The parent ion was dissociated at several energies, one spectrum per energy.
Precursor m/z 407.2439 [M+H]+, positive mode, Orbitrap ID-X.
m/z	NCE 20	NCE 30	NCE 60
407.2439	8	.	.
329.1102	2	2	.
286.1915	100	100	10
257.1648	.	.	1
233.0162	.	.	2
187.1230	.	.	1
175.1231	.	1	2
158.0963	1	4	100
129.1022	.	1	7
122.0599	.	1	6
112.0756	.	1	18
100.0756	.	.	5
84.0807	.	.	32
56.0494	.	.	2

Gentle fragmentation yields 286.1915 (C17H24N3O+) as the main ion, while stronger fragmentation makes 158.0963 (C11H12N+) the main ion.
Fragments	286.1915 C17H24N3O+; 158.0963 C11H12N+; 112.0756 C6H10NO+; 84.0807 C5H10N+
Formula	C24H30N4O2
Name	1-(3,5-DIMETHYL-1H-PYRROLE-2-CARBONYL)-N-[2-(5-METHYL-1H-INDOL-3-YL)ETHYL]PIPERIDINE-3-CARBOXAMIDE
Smiles	Cc1ccc2[nH]cc(CCNC(=O)C3CCCN(C(=O)c4[nH]c(C)cc4C)C3)c2c1
